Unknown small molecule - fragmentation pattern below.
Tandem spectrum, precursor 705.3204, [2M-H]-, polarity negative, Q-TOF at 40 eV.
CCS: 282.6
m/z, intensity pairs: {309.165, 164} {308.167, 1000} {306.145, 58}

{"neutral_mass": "353.1627", "precursor_ion": "C42H45N2O8-", "formula": "C21H23NO4", "rdbe": "11", "groups": "carboxylic acid, amide, benzene ring, piperidine", "smiles": "CCOc1ccc(C(=O)N2CCC(C(=O)O)(c3ccccc3)CC2)cc1"}
